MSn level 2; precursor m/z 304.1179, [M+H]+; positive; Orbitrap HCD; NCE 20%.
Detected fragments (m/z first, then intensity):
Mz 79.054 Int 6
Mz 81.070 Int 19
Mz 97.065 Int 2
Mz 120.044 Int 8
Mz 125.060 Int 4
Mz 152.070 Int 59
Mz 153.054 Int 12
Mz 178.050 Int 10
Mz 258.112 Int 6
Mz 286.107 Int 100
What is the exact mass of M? 303.1107. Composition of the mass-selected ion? C16H18NO5+. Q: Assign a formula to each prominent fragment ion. 286.107 C16H16NO4+; 258.112 C15H16NO3+; 178.050 C9H8NO3+; 153.054 C8H9O3+; 152.070 C8H10NO2+; 120.044 C7H6NO+; 81.070 C6H9+; 79.054 C6H7+. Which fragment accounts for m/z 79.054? C6H7+. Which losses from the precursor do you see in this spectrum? H2O (water) to 286.107; CH2O2 (formic acid (or H2O + CO)) to 258.112. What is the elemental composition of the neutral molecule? C16H17NO5. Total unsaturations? 9. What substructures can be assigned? carboxylic acid; ester; amide; methoxy; benzene ring. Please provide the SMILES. COC(=O)c1ccc(NC(=O)C2CC=CCC2C(=O)O)cc1.
